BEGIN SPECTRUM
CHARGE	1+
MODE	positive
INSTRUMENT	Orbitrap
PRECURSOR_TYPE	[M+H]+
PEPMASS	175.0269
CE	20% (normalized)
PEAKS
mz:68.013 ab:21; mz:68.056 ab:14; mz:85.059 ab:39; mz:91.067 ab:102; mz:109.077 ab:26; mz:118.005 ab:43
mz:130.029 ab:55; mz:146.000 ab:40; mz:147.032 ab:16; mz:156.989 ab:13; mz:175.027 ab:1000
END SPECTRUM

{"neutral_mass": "174.0196", "candidate_formulas": "C6H7ClN2O2 (+0.1 ppm), C5H7N2O3P (+1.1 ppm)", "formula": "C6H7ClN2O2", "precursor_ion": "C6H8ClN2O2+", "fragments": "130.029 C5H7ClN2+", "smiles": "COc1cc(Cl)nnc1OC", "name": "6-CHLORO-3,4-DIMETHOXYPYRIDAZINE"}
